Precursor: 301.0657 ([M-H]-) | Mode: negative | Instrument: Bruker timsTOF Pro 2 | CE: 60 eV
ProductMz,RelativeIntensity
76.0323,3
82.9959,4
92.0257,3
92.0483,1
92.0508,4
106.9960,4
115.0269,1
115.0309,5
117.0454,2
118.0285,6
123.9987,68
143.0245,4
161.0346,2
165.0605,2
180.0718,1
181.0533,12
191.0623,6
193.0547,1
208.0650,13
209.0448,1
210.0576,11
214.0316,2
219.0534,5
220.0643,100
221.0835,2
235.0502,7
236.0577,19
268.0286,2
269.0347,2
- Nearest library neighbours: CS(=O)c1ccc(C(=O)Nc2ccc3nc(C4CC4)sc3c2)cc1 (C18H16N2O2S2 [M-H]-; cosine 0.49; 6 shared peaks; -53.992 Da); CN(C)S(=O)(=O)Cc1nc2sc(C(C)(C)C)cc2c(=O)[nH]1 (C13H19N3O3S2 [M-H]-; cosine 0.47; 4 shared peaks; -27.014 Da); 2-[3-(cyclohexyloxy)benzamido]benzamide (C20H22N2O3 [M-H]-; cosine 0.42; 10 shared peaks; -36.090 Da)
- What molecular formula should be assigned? C15H14N2O3S
- Structure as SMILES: CS(=O)c1ccc(C(=O)Nc2ccccc2C(N)=O)cc1
